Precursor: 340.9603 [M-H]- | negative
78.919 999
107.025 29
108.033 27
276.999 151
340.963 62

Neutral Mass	341.9674
Formula	C12H11BrN2O3S
Fragments	78.919 Br-
Diagnostic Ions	78.919 = bromide
Groups	methoxy, sulfonamide, benzene ring, pyridine, aryl bromide
Smiles	COc1ccnc(NS(=O)(=O)c2ccccc2Br)c1
Instrument	Bruker timsTOF Pro 2
Collision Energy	stepped 20/40/60 eV
Ccs	163.6
